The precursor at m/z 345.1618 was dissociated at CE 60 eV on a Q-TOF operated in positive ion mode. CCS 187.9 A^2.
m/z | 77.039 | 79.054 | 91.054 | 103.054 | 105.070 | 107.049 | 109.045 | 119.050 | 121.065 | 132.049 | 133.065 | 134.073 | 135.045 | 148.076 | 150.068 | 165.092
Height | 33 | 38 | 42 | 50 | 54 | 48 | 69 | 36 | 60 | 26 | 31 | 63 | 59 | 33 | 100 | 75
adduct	[M+H]+
formula	C19H21FN2O3
smiles	COc1cc2c(cc1OC)CN(C(=O)NCc1cccc(F)c1)CC2
name	N-[(3-fluorophenyl)methyl]-6,7-dimethoxy-1,2,3,4-tetrahydroisoquinoline-2-carboxamide
